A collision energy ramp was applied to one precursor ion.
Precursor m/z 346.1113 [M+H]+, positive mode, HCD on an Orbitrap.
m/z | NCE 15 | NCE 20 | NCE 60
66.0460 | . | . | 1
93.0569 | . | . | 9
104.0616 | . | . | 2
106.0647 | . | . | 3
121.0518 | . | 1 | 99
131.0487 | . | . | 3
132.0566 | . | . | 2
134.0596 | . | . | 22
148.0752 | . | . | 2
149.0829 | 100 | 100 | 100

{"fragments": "149.0829 C9H11NO+; 134.0596 C8H8NO+; 121.0518 C7H7NO+", "formula": "C18H19NO4S", "smiles": "O=S(=O)(Nc1cccc2c1OCCC2)c1ccc2c(c1)CCCO2"}
